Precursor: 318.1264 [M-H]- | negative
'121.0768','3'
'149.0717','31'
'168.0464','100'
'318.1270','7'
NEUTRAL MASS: 319.1332
CANDIDATE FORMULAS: C16H18FN3O3 (+1.4 ppm), C16H21N3O2S (-5.6 ppm), C8H23ClFN7OS (-6.5 ppm), C9H21N9S2 (-7.7 ppm), C9H23FN3O6P (+8.9 ppm); 44 CHNOPSFCl formulas within 10 ppm
FORMULA: C16H18FN3O3
PRECURSOR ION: C16H17FN3O3-
FRAGMENTS: 168.0464 C8H7FNO2-; 149.0717 C8H9N2O-
SMILES: COc1cc(C(=O)NC2(c3nc(C)c[nH]3)CCOC2)ccc1F
INSTRUMENT: Bruker timsTOF Pro 2
COLLISION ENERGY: 20 eV
CCS: 178.2
